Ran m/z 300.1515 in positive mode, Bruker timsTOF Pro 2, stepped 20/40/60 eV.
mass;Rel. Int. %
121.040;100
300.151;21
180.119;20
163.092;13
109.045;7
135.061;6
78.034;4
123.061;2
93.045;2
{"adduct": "[M+H]+", "neutral_mass": "299.1434", "precursor_ion": "C17H19FN3O+", "fragments": "180.119 C11H15FN+; 163.092 C11H12F+; 135.061 C9H8F+; 121.040 C6H5N2O+; 109.045 C7H6F+; 78.034 C5H4N+", "diagnostic_ions": "109.045 = fluorobenzyl", "formula": "C17H18FN3O", "rdbe": "10", "groups": "urea; benzene ring; pyridine; pyrrolidine; aryl fluoride", "smiles": "CC1CC(c2cccc(F)c2)N(C(=O)Nc2cccnc2)C1"}
